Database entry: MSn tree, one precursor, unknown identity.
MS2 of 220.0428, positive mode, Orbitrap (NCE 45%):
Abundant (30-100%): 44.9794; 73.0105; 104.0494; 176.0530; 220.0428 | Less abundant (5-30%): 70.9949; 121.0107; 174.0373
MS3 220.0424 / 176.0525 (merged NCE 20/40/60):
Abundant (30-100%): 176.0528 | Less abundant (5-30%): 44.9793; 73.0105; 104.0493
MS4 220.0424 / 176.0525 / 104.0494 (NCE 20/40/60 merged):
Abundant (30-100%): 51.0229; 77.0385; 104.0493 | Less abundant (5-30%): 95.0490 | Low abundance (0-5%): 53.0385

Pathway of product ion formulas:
C11H10NO2S+, minus CO2 gives C10H10NS+
{"adduct": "[M+H]+", "formula": "C11H9NO2S", "smiles": "Cc1nc(-c2ccccc2)sc1C(=O)O"}
